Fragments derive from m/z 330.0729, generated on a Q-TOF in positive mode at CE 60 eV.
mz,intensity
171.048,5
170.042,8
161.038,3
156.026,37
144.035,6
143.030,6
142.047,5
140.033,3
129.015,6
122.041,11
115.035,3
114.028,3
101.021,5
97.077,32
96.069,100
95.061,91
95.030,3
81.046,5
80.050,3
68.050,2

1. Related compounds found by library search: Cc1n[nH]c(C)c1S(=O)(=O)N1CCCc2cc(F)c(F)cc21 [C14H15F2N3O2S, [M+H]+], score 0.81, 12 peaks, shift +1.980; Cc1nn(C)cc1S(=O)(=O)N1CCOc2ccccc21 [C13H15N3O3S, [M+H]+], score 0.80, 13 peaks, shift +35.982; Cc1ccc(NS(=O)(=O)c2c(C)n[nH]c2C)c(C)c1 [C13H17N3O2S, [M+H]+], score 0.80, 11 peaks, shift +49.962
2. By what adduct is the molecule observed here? [M+H]+
3. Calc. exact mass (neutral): 329.0646
4. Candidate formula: C13H13F2N3O3S
5. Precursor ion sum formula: C13H14F2N3O3S+
6. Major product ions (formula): 170.042 C8H6F2NO+, 156.026 C7H4F2NO+, 143.030 C7H5F2O+, 142.047 C7H6F2N+, 129.015 C6H3F2O+, 101.021 C5H3F2+, 97.077 C5H9N2+, 96.069 C5H8N2+
7. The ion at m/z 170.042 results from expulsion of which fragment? C5H8N2O2S
8. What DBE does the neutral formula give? 8
9. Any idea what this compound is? 4-[(1,5-dimethyl-1H-pyrazol-4-yl)sulfonyl]-7,8-difluoro-3,4-dihydro-2H-1,4-benzoxazine
10. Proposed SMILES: Cc1c(S(=O)(=O)N2CCOc3c2ccc(F)c3F)cnn1C
